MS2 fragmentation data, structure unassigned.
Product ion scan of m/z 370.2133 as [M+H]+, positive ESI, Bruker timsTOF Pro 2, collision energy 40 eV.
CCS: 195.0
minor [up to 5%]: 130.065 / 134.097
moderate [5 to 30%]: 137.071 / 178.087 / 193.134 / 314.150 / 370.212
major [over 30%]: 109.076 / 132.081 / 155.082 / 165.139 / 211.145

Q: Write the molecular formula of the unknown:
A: C21H27N3O3
Q: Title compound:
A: 2-{2-[3,5-dimethyl-1-(2-methylpropyl)-1H-pyrazol-4-yl]acetyl}-1,2,3,4-tetrahydroisoquinoline-3-carboxylic acid
Q: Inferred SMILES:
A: Cc1nn(CC(C)C)c(C)c1CC(=O)N1Cc2ccccc2CC1C(=O)O
